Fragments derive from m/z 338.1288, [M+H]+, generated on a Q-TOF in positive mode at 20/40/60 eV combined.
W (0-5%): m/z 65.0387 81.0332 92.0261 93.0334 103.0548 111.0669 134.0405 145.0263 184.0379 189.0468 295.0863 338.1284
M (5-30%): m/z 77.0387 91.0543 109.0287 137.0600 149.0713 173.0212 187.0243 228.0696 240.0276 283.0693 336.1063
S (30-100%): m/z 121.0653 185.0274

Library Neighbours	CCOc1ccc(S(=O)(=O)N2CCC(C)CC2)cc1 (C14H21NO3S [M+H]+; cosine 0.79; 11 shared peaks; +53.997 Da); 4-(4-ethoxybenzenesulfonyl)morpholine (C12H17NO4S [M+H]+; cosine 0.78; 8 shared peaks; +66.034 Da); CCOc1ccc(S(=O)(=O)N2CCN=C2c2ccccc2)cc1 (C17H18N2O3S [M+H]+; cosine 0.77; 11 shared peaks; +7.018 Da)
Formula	C14H19N5O3S
Fragments	295.0863 C12H15N4O3S+, 228.0696 C10H14NO3S+, 185.0274 C8H9O3S+, 121.0653 C8H9O+, 111.0669 C4H7N4+, 91.0543 C7H7+, 77.0387 C6H5+, 65.0387 C5H5+
Diagnostic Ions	77.0387 = phenyl
Smiles	c1(S(=O)(=O)NC(C)c2nnnn2C2CC2)ccc(OCC)cc1
Name	N-[1-(1-cyclopropyl-1H-1,2,3,4-tetrazol-5-yl)ethyl]-4-ethoxybenzene-1-sulfonamide
